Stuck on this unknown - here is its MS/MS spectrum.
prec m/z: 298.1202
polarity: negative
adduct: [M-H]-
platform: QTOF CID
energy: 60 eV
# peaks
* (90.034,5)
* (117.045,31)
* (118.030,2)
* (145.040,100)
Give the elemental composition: C16H17N3O3. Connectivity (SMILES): O=C(NC1CC2CC(O)C1C2)c1n[nH]c2ccccc2c1=O.
